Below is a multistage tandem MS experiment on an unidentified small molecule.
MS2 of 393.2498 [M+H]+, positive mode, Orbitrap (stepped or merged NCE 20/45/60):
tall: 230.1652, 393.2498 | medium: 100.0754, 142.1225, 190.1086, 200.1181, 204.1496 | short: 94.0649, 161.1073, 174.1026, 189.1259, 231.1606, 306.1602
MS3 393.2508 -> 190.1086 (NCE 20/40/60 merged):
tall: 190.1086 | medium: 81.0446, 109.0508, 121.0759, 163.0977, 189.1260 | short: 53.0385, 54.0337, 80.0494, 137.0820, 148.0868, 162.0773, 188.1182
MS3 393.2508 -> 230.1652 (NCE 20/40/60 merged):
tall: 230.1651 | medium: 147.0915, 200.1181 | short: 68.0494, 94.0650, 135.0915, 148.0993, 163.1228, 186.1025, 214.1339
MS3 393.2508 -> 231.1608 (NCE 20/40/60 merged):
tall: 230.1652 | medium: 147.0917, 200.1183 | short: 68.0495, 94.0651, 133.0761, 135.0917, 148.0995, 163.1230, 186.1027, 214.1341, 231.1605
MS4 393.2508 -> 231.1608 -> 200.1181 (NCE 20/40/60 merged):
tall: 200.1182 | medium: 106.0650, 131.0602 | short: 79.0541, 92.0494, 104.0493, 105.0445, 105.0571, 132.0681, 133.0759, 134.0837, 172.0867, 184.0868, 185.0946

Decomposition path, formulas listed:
C21H29N8+ -(C12H17N3)-> C9H12N5+
C21H29N8+ -(C7H9N5)-> C14H20N3+
C21H29N8+ -(C8H10N4)-> C13H19N4+ -(CH5N)-> C12H14N3+
1. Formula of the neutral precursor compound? C21H28N8
2. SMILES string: CCc1c(C)nc(C2CC2)nc1N1CCN(c2c(C)c(C)nc3ncnn23)CC1
